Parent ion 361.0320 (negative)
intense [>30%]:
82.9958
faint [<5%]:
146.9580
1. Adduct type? [M-H]-
2. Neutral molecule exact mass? 362.0395
3. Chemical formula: C16H14N2O4S2
4. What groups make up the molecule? amide; aniline nitrogen; sulfonamide; benzene ring; furan; thiophene
5. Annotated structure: Cc1occc1C(=O)Nc1ccccc1NS(=O)(=O)c1cccs1
6. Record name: 2-methyl-N-[2-(thiophene-2-sulfonamido)phenyl]furan-3-carboxamide
7. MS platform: Bruker timsTOF Pro 2
8. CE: 60 eV
9. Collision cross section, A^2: 178.7
